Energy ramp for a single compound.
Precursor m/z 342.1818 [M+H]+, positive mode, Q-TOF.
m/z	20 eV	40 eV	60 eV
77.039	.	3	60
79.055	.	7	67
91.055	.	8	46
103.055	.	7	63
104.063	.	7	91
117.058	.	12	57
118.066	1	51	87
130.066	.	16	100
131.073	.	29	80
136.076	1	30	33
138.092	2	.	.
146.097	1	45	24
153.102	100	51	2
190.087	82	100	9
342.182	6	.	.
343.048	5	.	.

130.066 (C9H8N+) becomes the base peak at high energy, while 153.102 (C8H13N2O+) holds that role at low energy.
Q: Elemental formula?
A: C19H23N3O3
Q: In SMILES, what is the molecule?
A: CC(NCc1noc2c1CCCC2)c1cccc(N2CCOC2=O)c1
